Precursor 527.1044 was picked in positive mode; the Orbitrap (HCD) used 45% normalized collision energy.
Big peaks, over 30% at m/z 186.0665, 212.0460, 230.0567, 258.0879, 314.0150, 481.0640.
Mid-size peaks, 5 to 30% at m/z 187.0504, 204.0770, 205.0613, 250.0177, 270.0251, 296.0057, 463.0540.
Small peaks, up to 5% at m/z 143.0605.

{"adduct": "[M+H]+", "neutral_mass": "526.0968", "formula": "C24H17ClF2N6O4", "rdbe": "18", "groups": "ester; amide; benzene ring; furan; pyrazole; pyrimidine", "smiles": "CCOC(=O)c1cnn(-c2ccccc2)c1NC(=O)c1cc2nc(-c3ccco3)cc(C(F)(F)Cl)n2n1", "name": "Mycro3"}
